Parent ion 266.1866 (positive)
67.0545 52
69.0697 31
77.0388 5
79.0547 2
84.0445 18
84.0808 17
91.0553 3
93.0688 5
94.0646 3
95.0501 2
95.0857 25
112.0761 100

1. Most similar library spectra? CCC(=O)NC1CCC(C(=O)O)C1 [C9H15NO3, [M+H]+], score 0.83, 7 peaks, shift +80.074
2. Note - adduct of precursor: [M+H]+
3. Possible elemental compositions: C14H23N3O2 (+1.1 ppm), C11H24FN3O3 (-3.2 ppm), C12H28NO3P (-5.1 ppm), C13H28ClNO2 (-5.8 ppm), C7H20FN9O (+6.9 ppm); 7 CHNOPSFCl formulas within 10 ppm
4. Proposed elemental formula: C14H23N3O2
5. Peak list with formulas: 112.0761 C6H10NO+, 95.0857 C7H11+, 84.0445 C4H6NO+, 69.0697 C5H9+, 67.0545 C5H7+
6. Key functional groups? amide, urea
7. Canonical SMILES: C1CC2CC(NC(=O)NC3CCC(C(N)=O)C3)C2C1
8. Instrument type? Bruker timsTOF Pro 2
9. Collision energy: 60 eV
10. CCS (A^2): 164.6
